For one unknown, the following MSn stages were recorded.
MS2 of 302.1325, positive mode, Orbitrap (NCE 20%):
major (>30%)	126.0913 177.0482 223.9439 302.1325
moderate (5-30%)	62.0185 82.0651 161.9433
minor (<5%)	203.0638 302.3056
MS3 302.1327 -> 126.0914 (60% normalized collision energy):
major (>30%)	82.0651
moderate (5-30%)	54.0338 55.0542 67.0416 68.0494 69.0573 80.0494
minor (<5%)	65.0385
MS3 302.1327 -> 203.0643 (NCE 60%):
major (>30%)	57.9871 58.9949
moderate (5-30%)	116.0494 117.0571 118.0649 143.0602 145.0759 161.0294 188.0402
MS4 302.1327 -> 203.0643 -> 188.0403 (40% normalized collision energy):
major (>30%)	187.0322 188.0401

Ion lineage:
C16H20N3OS+ -(C9H8N2S)-> C7H12NO+
C16H20N3OS+ -(C5H9NO)-> C11H11N2S+ -(CH3)-> C10H8N2S+
- By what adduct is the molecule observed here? [M+H]+
- Predicted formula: C16H19N3OS
- SMILES: c1(-c2nccs2)ccc(NC(=O)CCC2CCNC2)cc1
